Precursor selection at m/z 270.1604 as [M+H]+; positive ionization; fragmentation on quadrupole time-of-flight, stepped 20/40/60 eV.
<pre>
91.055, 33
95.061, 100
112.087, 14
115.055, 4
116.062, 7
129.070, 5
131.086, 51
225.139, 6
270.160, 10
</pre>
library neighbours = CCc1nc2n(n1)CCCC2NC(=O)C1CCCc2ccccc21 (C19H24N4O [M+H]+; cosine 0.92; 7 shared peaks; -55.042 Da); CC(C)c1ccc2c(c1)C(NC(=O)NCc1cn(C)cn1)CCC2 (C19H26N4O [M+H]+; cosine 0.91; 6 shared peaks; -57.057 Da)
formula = C16H19N3O
fragments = 131.086 C10H11+; 95.061 C5H7N2+; 91.055 C7H7+
diagnostic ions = 91.055 = benzyl/tropylium
smiles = Cn1ccc(CNC(=O)C2CCc3ccccc3C2)n1
